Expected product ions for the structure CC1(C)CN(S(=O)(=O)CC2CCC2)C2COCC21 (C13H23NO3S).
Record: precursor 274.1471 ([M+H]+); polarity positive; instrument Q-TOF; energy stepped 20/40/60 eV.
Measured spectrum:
strong (>30%): 188.0749 [C8H14NO2S+] 142.1235 [C8H16NO+]
medium (5-30%): 274.1482 [C13H24NO3S+] 111.0813 [C7H11O+]
weak (<5%): 142.0697 [C7H12NS+] 141.0381 109.0657 [C7H9O+] 210.1858
